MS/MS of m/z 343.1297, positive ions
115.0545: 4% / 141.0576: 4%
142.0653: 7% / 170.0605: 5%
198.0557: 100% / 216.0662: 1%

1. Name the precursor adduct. [M+H]+
2. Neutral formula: C18H18N2O5
3. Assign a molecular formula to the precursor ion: C18H19N2O5+
4. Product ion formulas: 198.0557 C12H8NO2+; 170.0605 C11H8NO+; 142.0653 C10H8N+; 141.0576 C10H7N+
5. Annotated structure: O=C(O)CC1COCCN1C(=O)c1ccc(Oc2cccnc2)cc1
6. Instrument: Bruker timsTOF Pro 2
7. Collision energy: 40 eV
8. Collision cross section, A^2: 178.0
